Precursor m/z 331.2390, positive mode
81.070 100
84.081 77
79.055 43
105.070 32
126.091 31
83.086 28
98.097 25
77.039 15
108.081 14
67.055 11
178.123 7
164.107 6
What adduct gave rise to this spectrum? [M+H]+. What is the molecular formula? C20H30N2O2. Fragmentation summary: 126.091 C7H12NO+; 105.070 C8H9+; 84.081 C5H10N+; 81.070 C6H9+; 79.055 C6H7+. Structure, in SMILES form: Cc1cccc(C)c1OC1CCN(C(=O)C2CCCC(N)C2)CC1. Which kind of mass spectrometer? Bruker timsTOF Pro 2. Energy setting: 60 eV. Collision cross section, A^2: 189.6.
